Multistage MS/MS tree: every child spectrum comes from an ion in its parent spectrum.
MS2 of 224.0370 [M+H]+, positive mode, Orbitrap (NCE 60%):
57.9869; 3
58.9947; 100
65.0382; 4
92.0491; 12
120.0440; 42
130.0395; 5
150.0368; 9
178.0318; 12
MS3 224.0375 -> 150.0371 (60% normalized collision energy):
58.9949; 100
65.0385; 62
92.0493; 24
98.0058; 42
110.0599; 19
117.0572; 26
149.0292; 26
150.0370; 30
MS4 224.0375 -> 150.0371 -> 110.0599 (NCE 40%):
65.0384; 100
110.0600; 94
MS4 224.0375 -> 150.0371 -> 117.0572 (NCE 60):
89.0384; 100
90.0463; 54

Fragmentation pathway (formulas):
C10H10NO3S+ -(C2H2O3)-> C8H8NS+ -(HS)-> C8H7N+
Which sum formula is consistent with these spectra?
C10H9NO3S
Class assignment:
Organic acids and derivatives / Carboxylic acids and derivatives
NP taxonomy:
Alkaloids > Serine alkaloids
SMILES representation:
O=C(O)C1CSC(c2ccccc2O)=N1
Molecule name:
Dihydroaeruginoic acid
Detected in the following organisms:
Zymoseptoria tritici, Septoria tritici
